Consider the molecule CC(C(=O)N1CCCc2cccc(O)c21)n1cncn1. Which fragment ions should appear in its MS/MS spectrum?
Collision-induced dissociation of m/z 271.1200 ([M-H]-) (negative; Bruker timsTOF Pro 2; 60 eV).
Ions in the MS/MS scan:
strong (>30%): 68.026 [C2H2N3-] 120.046 [C7H6NO-]
medium (5-30%): 146.062 [C9H8NO-] 148.077 [C9H10NO-]
weak (<5%): 132.045 [C8H6NO-]
